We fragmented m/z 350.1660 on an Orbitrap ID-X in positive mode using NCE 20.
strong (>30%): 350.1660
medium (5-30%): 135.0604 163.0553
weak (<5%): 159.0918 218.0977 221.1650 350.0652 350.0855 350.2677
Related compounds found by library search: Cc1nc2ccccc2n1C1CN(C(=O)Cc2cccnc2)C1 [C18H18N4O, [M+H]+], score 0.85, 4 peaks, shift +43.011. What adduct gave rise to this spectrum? [M+H]+. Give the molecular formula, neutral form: C21H20FN3O. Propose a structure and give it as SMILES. Cc1nc2ccccc2n1C1CN(C(=O)C2(c3ccc(F)cc3)CC2)C1.
